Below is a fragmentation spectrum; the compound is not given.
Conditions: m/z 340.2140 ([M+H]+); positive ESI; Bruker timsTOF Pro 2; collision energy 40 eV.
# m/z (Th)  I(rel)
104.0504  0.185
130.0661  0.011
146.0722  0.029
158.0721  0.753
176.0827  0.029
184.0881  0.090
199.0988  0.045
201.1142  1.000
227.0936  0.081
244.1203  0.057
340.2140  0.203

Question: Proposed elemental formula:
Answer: C19H25N5O
Question: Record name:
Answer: N-[(1-methylcyclopentyl)methyl]-3-phenyl-5H,6H,7H,8H-[1,2,4]triazolo[4,3-a]pyrazine-7-carboxamide
Question: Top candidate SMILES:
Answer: N(CC1(C)CCCC1)C(=O)N1CCn2c(nnc2-c2ccccc2)C1
